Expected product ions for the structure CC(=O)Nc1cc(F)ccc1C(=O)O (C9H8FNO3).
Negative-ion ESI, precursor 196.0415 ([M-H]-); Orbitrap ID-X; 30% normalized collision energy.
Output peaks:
41.0030(3%) [C2HO-]
110.0410(100%) [C6H5FN-]
152.0515(27%) [C8H7FNO-]
154.0307(6%) [C7H5FNO2-]
